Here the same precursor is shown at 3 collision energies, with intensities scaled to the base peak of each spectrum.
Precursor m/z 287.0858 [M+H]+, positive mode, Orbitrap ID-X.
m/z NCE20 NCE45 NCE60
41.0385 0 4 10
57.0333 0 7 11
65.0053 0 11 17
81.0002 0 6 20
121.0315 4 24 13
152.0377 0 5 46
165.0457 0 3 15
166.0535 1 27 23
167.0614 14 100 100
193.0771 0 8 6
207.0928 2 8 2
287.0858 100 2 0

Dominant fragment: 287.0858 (C12H16FN2O3S+) at low energy, 167.0614 (C8H8FN2O+) at high energy.
{"formula": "C12H15FN2O3S", "smiles": "CC(CS(C)(=O)=O)N(C)c1nc2c(F)cccc2o1"}
